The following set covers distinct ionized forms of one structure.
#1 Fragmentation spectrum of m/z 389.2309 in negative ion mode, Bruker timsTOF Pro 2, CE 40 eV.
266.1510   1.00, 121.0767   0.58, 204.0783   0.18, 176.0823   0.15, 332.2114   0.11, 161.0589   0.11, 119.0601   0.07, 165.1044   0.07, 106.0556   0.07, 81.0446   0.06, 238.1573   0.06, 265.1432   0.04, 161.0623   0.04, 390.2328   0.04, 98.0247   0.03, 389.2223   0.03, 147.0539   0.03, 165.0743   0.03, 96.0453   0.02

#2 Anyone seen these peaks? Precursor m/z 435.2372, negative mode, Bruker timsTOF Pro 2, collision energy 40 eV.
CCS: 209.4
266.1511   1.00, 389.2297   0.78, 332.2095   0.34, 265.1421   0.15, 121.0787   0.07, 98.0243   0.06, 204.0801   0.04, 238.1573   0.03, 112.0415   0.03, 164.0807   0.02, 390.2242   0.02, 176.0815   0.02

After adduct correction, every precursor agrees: 390.2382 from 389.2309 as [M-H]-; 390.2390 from 435.2372 as [M+HCOO]-.
formula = C19H30N6O3
fragments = from the [M-H]- precursor, 332.2114 C17H26N5O2-, 266.1510 C13H20N3O3-, 204.0783 C10H10N3O2-, 176.0823 C9H10N3O-, 121.0767 C7H9N2-
smiles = CN(C)C(=O)CN1CCC(NC(=O)C2CC(=O)N(C)C2c2ccnn2C)CC1
